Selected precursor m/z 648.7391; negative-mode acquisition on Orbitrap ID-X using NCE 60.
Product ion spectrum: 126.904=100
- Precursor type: [M+Cl]-
- Molecular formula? C11H9I3N2O4
- Proposed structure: c1(I)c(C(=O)O)c(I)c(NC(C)=O)c(I)c1C(=O)NC
- Which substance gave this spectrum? iotalamic acid
